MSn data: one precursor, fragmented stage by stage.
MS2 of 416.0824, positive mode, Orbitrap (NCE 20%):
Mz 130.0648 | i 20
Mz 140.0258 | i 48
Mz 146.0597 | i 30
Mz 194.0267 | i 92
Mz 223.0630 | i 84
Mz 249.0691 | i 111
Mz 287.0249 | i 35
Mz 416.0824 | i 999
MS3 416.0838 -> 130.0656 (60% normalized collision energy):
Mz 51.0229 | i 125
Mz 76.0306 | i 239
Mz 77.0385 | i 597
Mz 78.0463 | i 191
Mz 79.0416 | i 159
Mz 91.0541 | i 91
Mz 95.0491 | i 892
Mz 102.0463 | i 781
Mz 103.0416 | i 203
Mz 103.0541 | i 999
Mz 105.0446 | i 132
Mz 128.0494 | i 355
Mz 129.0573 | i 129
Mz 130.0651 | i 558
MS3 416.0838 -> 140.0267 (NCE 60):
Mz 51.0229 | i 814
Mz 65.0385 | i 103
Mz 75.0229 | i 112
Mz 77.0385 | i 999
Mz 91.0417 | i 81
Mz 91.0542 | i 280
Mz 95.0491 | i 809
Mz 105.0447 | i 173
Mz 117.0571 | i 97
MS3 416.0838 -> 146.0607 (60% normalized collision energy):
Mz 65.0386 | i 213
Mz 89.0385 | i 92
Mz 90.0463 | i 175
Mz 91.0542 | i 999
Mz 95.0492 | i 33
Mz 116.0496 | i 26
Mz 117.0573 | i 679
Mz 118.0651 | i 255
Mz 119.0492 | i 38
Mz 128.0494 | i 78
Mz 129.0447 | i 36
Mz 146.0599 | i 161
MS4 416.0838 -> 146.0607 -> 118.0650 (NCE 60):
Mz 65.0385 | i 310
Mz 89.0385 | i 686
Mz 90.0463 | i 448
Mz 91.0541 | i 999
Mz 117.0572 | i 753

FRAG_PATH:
C20H19ClN3O3S+ -(C11H11ClN2O3S)-> C9H8N+
C20H19ClN3O3S+ -(C13H12N2O3S)-> C7H7ClN+
C20H19ClN3O3S+ -(C11H11ClN2O2S)-> C9H8NO+ -(CO)-> C8H8N+
Q: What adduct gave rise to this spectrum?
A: [M+H]+
Q: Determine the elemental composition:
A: C20H18ClN3O3S
Q: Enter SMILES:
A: CN(C1CCN(c2ccccc2Cl)C1=O)S(=O)(=O)c1cccc2cnccc12
